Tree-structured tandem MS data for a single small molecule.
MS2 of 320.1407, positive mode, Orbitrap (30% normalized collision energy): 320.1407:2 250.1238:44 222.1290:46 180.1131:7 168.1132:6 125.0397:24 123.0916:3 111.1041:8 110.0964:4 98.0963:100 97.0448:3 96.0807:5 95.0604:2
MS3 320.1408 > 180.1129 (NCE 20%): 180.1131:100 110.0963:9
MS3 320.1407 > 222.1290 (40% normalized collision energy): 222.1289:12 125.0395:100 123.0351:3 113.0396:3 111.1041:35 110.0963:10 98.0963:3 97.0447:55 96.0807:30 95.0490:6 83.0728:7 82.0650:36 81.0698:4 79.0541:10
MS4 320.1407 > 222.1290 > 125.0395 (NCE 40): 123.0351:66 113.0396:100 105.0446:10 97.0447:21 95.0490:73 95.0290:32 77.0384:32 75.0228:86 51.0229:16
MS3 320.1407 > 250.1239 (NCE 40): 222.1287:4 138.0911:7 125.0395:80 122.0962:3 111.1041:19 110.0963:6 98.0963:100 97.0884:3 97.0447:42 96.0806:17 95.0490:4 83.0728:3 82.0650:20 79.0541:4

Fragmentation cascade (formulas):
C16H19FN3O3+ -(C7H5FO2)-> C9H14N3O+
C16H19FN3O3+ -(C3H2N2O2)-> C13H17FNO+ -(C6H11N)-> C7H6FO+
C16H19FN3O3+ -(C2H2N2O)-> C14H17FNO2+
adduct: [M+H]+
formula: C16H18FN3O3
smiles: c1(F)ccccc1OCC(=O)N1CCCCCC1c1ncon1
